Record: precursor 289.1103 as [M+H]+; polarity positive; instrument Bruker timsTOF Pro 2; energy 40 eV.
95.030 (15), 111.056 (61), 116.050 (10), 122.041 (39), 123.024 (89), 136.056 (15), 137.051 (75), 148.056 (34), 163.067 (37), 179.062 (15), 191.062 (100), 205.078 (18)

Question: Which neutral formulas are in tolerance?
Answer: C15H17N2O2P (+0.9 ppm), C14H13FN4O2 (+2.7 ppm), C9H14ClFN8 (+5.6 ppm), C6H18ClFN8S (-6.1 ppm); 38 CHNOPSFCl formulas within 10 ppm
Question: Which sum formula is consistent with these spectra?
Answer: C14H13FN4O2
Question: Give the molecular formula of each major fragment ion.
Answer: 191.062 C10H8FN2O+; 137.051 C7H6FN2+; 111.056 C5H7N2O+
Question: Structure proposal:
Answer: Fc1ccccc1-c1nnc(CCCc2nc(C)no2)o1
Question: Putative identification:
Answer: 2-(2-fluorophenyl)-5-[3-(3-methyl-1,2,4-oxadiazol-5-yl)propyl]-1,3,4-oxadiazole
